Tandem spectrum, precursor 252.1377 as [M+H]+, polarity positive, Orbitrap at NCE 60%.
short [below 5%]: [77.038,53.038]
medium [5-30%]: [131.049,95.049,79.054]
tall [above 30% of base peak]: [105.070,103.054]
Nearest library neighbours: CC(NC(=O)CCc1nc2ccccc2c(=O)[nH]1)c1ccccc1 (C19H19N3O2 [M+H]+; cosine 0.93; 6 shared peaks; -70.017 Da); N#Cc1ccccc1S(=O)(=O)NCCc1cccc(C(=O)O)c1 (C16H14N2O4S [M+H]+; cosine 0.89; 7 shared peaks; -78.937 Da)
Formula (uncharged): C17H17NO
Assigned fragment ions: 131.049 C9H7O+; 105.070 C8H9+; 103.054 C8H7+; 79.054 C6H7+; 77.038 C6H5+
m/z 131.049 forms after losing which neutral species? C8H11N
Diagnostic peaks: 77.038 = phenyl
Any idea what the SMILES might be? O=C(C=Cc1ccccc1)NCCc1ccccc1
What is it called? N-Phenethylcinnamamide
